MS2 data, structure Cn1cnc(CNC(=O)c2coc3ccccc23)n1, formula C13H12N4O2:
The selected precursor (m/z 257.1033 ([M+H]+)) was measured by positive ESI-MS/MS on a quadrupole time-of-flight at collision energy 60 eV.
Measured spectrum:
89.0387 100 C7H5+
145.0290 33 C9H5O2+
117.0339 7 C8H5O+
63.0232 3
Collision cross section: 158.2
